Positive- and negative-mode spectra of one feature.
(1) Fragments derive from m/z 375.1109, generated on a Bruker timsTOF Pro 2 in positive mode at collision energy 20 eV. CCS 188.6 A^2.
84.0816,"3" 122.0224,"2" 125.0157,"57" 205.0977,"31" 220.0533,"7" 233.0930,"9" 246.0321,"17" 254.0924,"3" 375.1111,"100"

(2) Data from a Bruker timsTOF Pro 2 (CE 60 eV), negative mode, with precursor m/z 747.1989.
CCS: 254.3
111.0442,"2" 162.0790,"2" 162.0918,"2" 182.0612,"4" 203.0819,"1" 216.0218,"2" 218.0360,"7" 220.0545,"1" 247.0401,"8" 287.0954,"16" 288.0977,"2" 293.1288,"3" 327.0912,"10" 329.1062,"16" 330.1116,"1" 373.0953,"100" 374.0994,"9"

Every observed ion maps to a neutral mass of 374.1036 from 375.1109 as [M+H]+; 374.1031 from 747.1989 as [2M-H]-.
FORMULA	C19H19ClN2O4
FRAGMENTS	from the [2M-H]- precursor, 373.0953 C19H18ClN2O4-; 329.1062 C18H18ClN2O2-; 327.0912 C18H16ClN2O2-; 287.0954 C16H16ClN2O-; 182.0612 C12H8NO-
SMILES	O=C(NC1(C(=O)O)CCCC1)c1ccc(=O)n(Cc2ccccc2Cl)c1
